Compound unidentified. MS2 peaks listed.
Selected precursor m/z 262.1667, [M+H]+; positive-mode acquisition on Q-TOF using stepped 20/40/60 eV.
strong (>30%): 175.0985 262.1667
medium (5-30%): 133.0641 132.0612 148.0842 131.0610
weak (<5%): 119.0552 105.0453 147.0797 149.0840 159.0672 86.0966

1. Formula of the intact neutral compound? C13H19N5O
2. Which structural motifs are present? amide; aniline nitrogen; pyridine; pyrazole
3. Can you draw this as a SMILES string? C(C)(Nc1ccnc2c1cnn2C)C(=O)N(C)CC
4. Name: N-ethyl-N-methyl-2-({1-methyl-1H-pyrazolo[3,4-b]pyridin-4-yl}amino)propanamide
